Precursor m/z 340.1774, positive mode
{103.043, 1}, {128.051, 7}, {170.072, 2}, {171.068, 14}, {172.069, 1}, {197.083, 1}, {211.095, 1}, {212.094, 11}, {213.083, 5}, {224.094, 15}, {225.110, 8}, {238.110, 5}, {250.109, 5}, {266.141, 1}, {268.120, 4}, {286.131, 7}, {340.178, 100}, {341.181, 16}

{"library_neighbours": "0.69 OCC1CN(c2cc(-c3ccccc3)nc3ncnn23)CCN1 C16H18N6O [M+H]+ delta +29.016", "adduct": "[M+H]+", "candidate_formulas": "C9H23FN9O2P (+1.4 ppm), C15H22FN5O3 (-1.6 ppm), C18H21N5O2 (+1.8 ppm), C14H26FNO7 (+2.3 ppm), C16H26N3O3P (-3.1 ppm); 33 CHNOPSFCl formulas within 10 ppm", "formula": "C18H21N5O2", "groups": "alcohol, benzene ring, pyrimidine", "smiles": "c1ccccc1-c1cc(NCC(O)COCC2CC2)n2ncnc2n1", "instrument": "Bruker timsTOF Pro 2", "collision_energy": "stepped 20/40/60 eV", "ccs": "186.3"}
